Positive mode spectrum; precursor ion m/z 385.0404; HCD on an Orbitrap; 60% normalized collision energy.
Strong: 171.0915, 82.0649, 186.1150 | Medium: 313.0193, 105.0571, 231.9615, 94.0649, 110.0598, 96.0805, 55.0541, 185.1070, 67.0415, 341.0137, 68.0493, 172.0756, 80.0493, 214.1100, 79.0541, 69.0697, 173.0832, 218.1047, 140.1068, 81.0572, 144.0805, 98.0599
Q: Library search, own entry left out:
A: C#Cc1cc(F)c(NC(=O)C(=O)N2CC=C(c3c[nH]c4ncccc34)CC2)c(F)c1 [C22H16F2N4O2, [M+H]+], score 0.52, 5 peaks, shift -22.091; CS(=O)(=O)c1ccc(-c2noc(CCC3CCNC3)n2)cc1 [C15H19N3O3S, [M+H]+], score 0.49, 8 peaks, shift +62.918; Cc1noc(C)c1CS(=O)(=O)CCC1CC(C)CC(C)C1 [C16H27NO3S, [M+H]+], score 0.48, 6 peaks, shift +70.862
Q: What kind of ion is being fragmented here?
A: [M+H]+
Q: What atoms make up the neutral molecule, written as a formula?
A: C15H17IN2O2
Q: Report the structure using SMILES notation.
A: O=C1C(N2CCOCC2)=CCCN1c1ccc(I)cc1
